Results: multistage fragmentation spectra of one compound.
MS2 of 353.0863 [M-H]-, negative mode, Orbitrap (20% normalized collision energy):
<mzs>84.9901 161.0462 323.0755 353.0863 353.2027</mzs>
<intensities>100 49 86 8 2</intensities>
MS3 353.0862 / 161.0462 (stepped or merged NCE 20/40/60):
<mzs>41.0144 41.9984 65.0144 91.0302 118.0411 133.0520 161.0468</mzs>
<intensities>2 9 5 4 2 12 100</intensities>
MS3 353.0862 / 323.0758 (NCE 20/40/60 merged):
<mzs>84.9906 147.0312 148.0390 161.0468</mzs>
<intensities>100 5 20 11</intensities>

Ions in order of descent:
C15H12F3N4O3-, minus C8H7F3O2 gives C7H5N4O-
C15H12F3N4O3-, minus CH2O gives C14H10F3N4O2-
1. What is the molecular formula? C15H13F3N4O3
2. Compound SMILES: Cc1noc2ncnc(NC(CO)c3ccccc3OC(F)(F)F)c12
